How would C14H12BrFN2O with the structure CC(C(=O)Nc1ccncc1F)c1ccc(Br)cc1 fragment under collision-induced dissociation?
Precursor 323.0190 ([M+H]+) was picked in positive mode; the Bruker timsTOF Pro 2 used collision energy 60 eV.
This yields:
abundant, over 30% at m/z 113.0516 [C5H6FN2+].
less abundant, 5 to 30% at m/z 96.0259 [C5H3FN+], 103.0543 [C8H7+], 104.0625 [C8H8+].
low abundance, up to 5% at m/z 78.0471, 182.9808 [C8H8Br+].
